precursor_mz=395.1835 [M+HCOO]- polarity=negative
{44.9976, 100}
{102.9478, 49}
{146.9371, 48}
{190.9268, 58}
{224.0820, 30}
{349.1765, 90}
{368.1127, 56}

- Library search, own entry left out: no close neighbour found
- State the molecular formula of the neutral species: C19H22N6O
- Predicted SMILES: CCC(C(=O)Nc1cnn(-c2ncc(N(C)C)cn2)c1)c1ccccc1
- Instrument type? Orbitrap ID-X
- Which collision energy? NCE 20/30/60 merged
